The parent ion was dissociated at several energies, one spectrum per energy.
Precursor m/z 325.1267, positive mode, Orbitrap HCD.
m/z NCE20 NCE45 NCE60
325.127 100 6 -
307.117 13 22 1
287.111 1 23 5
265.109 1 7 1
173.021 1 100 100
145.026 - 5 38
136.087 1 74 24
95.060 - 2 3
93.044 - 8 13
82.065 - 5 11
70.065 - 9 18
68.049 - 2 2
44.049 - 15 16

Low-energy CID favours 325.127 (C15H16F3N4O+), whereas high-energy CID favours 173.021 (C8H4F3O+).
- Determine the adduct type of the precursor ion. [M+H]+
- Give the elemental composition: C15H15F3N4O
- Compound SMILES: CN(C)c1ccnc(CNC(=O)c2ccccc2C(F)(F)F)n1
